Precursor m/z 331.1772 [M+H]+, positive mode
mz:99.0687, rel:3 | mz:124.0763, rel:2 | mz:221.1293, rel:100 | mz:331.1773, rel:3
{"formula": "C17H22N4O3", "fragments": "221.1293 C12H17N2O2+", "smiles": "COc1cccc(CN2CCOC(C)C2c2nc(C3CC3)no2)n1", "instrument": "Bruker timsTOF Pro 2", "collision_energy": "20 eV", "ccs": "174.3"}
